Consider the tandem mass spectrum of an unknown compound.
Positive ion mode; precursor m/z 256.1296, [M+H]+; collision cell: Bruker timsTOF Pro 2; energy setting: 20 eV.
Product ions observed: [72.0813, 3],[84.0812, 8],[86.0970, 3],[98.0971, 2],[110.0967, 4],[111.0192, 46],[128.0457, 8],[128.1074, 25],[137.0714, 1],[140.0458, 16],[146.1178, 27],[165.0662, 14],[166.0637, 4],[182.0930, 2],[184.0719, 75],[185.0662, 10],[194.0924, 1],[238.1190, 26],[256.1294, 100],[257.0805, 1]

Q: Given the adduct [M+H]+, what is the neutral mass? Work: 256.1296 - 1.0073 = 255.1223 Da.
10 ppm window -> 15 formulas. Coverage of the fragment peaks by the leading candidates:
C11H17N3O4 +1.6 ppm, 94%
C9H19F2N3OS +2.5 ppm, 52%
C12H18FN3S +7.0 ppm, 33%
Result: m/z 111.0192 explained (C4H3N2O2+, C11H17N3O4); not explained (C9H19F2N3OS).
We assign C11H17N3O4, which fits the MS/MS peaks best (+1.6 ppm; RDBE = 5).
Major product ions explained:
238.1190 C11H16N3O3+, loss of water (H2O)
184.0719 C7H10N3O3+, loss of C4H8O
165.0662 C8H9N2O2+, loss of C3H9NO2
146.1178 C7H16NO2+, loss of C4H2N2O2
140.0458 C5H6N3O2+, loss of C6H12O2
128.1074 C7H14NO+, loss of C4H4N2O3
128.0457 C4H6N3O2+, loss of C7H12O2
111.0192 C4H3N2O2+, loss of C7H15NO2
84.0812 C5H10N+, loss of C6H8N2O4
Candidate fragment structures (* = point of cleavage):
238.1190 *CC1CN(C(=O)c2cc(=O)[nH][nH]2)CC(C)(C)O1
184.0719 *C(CO)CN(*)C(=O)c1cc(=O)[nH][nH]1
146.1178 *N1CC(CO)OC(C)(C)C1
128.1074 *CC1CN(*)CC(C)(C)O1
Structure: c1(=O)cc(C(=O)N2CC(CO)OC(C)(C)C2)[nH][nH]1 (C11H17N3O4).
Stereoisomers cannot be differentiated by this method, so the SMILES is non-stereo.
